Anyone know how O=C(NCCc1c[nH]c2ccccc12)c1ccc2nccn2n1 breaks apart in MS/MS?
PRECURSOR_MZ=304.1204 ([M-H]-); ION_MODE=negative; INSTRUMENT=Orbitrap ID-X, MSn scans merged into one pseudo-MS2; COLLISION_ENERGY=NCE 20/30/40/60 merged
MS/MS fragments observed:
<pre>
40.0191	0.04 C2H2N-
41.9982	0.05 CNO-
91.0301	0.14
118.0409	1.00 C6H4N3-
161.0462	0.05 C7H5N4O-
304.1198	0.17 C17H14N5O-
</pre>
